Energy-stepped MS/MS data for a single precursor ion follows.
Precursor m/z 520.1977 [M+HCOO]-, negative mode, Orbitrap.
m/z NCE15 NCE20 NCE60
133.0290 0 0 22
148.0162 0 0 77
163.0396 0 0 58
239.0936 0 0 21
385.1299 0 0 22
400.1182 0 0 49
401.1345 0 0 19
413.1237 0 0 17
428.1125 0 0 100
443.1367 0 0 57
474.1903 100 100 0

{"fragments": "474.1903 C28H28NO6-; 443.1367 C26H21NO6-; 133.0290 C8H5O2-", "formula": "C28H29NO6", "smiles": "COc1cc(C=Cc2ccc(NC(=O)C=Cc3cc(OC)c(OC)c(OC)c3)cc2)cc(OC)c1", "name": "STAT3-IN-1"}
